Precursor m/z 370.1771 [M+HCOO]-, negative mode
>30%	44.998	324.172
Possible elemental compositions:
C19H23N3O2 (-0.4 ppm), C12H23N9S (-2.5 ppm), C16H24FN3O3 (-3.9 ppm); 13 CHNOPSFCl formulas within 5 ppm
Which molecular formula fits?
C19H23N3O2
What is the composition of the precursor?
C20H24N3O4-
What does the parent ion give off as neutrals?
CH2O2 (formic acid from the adduct) to 324.172
Substructures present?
amide, tertiary amine, benzene ring, pyridine, pyrrolidine
Predicted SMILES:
O=C(NCc1ccccc1)c1ccc(=O)n(CCN2CCCC2)c1
Which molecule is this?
N-BENZYL-6-OXO-1-[2-(PYRROLIDIN-1-YL)ETHYL]-1,6-DIHYDROPYRIDINE-3-CARBOXAMIDE
Which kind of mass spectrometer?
Orbitrap ID-X
Collision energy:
NCE 20%
